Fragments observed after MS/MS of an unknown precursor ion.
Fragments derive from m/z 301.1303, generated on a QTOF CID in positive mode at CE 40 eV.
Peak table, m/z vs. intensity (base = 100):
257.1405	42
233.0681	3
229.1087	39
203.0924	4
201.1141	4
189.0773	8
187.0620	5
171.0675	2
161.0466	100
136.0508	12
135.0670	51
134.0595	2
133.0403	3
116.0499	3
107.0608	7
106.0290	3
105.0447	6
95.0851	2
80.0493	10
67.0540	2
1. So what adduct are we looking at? [M+H]+
2. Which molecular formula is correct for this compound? C15H16N4O3
3. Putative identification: 2-[(1H-1,2,3-benzotriazol-5-yl)carbamoyl]spiro[3.3]heptane-2-carboxylic acid
4. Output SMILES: O=C(O)C1(C(=O)Nc2ccc3[nH]nnc3c2)CC2(CCC2)C1
